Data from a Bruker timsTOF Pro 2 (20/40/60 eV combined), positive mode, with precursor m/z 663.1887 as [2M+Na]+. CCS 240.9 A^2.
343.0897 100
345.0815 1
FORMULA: C16H17FN2O2S
